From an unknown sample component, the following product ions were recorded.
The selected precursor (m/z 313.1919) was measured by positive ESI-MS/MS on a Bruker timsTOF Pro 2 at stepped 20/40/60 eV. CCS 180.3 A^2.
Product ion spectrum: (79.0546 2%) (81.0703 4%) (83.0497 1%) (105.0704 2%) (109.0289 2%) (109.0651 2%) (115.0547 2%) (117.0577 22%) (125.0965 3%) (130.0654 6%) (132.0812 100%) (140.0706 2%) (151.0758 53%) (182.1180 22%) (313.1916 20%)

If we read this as [M+H]+, the neutral should be 313.1919 - 1.0073 = 312.1846 Da.
We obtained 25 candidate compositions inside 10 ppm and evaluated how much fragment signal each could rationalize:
C12H24N8S +0.5 ppm, 62%
C16H25FN2O3 -1.0 ppm, 97%
C19H24N2O2 +2.7 ppm, 100%
C12H21FN8O +7.6 ppm, 64%
C16H28N2O2S -8.1 ppm, 97%
Assigned: C19H24N2O2; ppm error +2.7; rings + double bonds 9.
What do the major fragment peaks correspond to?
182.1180 C10H16NO2+, loss of C9H9N
151.0758 C9H11O2+, loss of C10H14N2
132.0812 C9H10N+, loss of C10H15NO2
130.0654 C9H8N+, loss of C10H17NO2
117.0577 C8H7N+, loss of C11H18NO2
81.0703 C6H9+, loss of C13H16N2O2
This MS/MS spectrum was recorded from Cc1oc(C(C)C)cc1C(=O)N(C)C1CCCc2cccnc21, which has the formula C19H24N2O2.
